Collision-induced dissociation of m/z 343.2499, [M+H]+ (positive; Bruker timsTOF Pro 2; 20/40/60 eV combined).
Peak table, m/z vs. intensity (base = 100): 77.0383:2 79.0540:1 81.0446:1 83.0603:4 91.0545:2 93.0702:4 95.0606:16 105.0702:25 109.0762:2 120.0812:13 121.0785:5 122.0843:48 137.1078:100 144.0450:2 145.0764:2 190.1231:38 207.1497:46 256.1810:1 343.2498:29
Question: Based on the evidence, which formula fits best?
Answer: C20H30N4O
Question: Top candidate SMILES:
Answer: CC(C)(C)c1n[nH]cc1CNCc1ccccc1CN1CCOCC1
